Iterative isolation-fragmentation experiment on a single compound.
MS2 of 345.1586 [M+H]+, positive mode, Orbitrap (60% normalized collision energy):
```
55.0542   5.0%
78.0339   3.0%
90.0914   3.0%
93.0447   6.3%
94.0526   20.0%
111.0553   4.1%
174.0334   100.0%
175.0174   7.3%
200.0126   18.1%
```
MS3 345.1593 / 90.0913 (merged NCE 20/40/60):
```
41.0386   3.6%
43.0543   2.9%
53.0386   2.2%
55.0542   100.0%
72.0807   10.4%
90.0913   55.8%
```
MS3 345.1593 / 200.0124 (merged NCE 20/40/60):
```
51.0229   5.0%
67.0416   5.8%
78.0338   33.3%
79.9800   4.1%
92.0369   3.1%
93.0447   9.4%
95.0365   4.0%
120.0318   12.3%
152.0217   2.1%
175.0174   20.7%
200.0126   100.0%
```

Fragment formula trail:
C14H25N4O4S+, minus C10H13N3O3S gives C4H12NO+
C14H25N4O4S+, minus C8H19NO gives C6H6N3O3S+
What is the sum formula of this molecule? C14H24N4O4S
Molecular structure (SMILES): CCC(CO)NC(=O)Nc1ccc(S(=O)(=O)NC(C)(C)C)cn1
